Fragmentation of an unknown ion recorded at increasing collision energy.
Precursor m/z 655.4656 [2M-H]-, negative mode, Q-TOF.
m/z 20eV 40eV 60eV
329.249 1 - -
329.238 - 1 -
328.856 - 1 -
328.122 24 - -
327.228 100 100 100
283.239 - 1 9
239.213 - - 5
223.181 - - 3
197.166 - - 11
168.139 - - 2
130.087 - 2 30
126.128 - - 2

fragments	327.228 C17H31N2O4-; 197.166 C11H21N2O-; 130.087 C6H12NO2-
formula	C17H32N2O4
smiles	CC(C)CC(NC(=O)C(C(C)C)N1CC(C)OC(C)C1)C(=O)O
